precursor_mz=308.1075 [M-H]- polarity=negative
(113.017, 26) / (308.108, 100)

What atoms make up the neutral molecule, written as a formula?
C14H19N3O3S
Give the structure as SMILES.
Cc1ncc(NC(=O)C(=O)NC2CC3CC(CO)CC32)s1
MS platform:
Orbitrap ID-X
Collision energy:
NCE 20
